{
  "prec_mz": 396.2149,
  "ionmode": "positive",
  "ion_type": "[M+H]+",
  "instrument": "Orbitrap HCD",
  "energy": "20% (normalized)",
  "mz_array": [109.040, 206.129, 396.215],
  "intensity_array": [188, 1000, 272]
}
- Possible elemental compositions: C18H38NO2PS2 (-1.4 ppm), C20H25N7O2 (+1.6 ppm), C19H38ClNOS2 (-1.8 ppm), C19H29F4NO3 (-1.9 ppm), C18H35FNO3PS (+4.3 ppm); 31 CHNOPSFCl formulas within 5 ppm
- Top-ranked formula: C20H25N7O2
- Interpreted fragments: 206.129 C11H16N3O+, 109.040 C5H5N2O+
- Putative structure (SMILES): Cc1cc(C)n(-c2cc(OCC3CCN(C(=O)c4cncn4C)CC3)ncn2)n1
